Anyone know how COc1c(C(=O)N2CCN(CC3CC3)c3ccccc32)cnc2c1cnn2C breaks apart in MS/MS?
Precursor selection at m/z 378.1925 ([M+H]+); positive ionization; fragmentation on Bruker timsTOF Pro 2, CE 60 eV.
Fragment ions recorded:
190.062:100[C9H8N3O2+] 290.105:75[C16H12N5O+] 292.121:55[C16H14N5O+] 175.039:52[C8H5N3O2+] 132.058:48[C7H6N3+] 133.073:19 147.044:16 162.068:16[C8H8N3O+]
